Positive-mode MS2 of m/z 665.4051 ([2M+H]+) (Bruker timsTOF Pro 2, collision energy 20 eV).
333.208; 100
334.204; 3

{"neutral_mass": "332.2001", "formula": "C21H24N4", "fragments": "333.208 C21H25N4+"}
